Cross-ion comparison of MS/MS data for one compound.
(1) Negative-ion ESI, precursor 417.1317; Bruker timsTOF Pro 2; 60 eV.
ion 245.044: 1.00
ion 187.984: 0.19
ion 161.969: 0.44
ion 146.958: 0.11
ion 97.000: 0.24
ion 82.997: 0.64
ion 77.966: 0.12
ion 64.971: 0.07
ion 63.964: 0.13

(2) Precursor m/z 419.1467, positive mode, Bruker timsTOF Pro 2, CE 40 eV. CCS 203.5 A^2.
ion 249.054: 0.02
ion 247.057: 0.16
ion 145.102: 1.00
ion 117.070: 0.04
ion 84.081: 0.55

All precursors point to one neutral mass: 418.1390 from 417.1317 as [M-H]-, 418.1394 from 419.1467 as [M+H]+.
- Proposed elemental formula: C21H26N2O3S2
- Product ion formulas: from the [M+H]+ precursor, 145.102 C11H13+, 117.070 C9H9+, 84.081 C5H10N+
- Annotation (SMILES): c12cc(CC(=O)N3CCC(NS(=O)(=O)c4cccs4)CC3)ccc1CCCC2
